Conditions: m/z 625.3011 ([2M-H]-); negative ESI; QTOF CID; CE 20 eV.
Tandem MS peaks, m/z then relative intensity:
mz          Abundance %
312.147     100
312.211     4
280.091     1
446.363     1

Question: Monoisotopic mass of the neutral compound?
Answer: 313.1539
Question: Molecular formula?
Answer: C16H19N5O2
Question: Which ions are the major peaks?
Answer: 312.147 C16H18N5O2-
